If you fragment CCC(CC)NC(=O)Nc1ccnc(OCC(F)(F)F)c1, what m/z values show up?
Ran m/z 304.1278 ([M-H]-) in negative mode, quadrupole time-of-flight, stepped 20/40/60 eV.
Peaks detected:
Minor (below 5%): 77.0148 [C4HN2-] 108.0332 [C5H4N2O-]
Intermediate (5-30%): 103.0305 [C6H3N2-] 171.0379 [C7H5F2N2O-] 304.1295 [C13H17F3N3O2-]
Dominant (above 30% of base peak): 151.0316 [C7H4FN2O-] 191.0440 [C7H6F3N2O-]
CCS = 173.9
